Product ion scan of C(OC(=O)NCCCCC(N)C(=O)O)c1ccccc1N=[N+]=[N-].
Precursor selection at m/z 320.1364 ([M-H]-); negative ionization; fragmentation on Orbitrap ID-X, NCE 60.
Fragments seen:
intense (> 30 %) | 92.0502 [C6H6N-] 41.9981 [CNO-]
moderate (5–30 %) | 128.0713 [C6H10NO2-] 120.0451 [C7H6NO-]
faint (≤ 5 %) | 111.0447 [C6H7O2-] 94.0294 [C5H4NO-]
